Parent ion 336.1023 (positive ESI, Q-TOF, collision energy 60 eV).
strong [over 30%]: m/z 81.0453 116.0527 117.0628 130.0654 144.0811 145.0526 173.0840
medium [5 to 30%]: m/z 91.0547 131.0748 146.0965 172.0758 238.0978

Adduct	[M+H]+
Neutral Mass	335.0940
Precursor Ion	C15H18N3O4S+
Fragments	173.0840 C11H11NO+; 172.0758 C11H10NO+; 146.0965 C10H12N+; 145.0526 C9H7NO+; 144.0811 C10H10N+; 130.0654 C9H8N+; 91.0547 C7H7+; 81.0453 C4H5N2+
Diagnostic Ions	91.0547 = benzyl/tropylium
Formula	C15H17N3O4S
Rdbe	9
Groups	carboxylic acid, aniline nitrogen, sulfonamide, benzene ring, pyrazole
Smiles	Cn1nccc1S(=O)(=O)Nc1cc2c(cc1C(=O)O)CCCC2
Name	3-(1-methyl-1H-pyrazole-5-sulfonamido)-5,6,7,8-tetrahydronaphthalene-2-carboxylic acid
